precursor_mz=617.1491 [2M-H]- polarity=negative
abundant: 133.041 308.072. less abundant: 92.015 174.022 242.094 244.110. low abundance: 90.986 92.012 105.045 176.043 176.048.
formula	C13H15N3O4S
fragments	244.110 C13H14N3O2-; 242.094 C13H12N3O2-; 133.041 C7H5N2O-
rdbe	8
smiles	O=C(NCC1CCS(=O)(=O)C1)c1cc(-c2ccco2)[nH]n1
instrument	Bruker timsTOF Pro 2
collision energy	60 eV
ccs	243.1
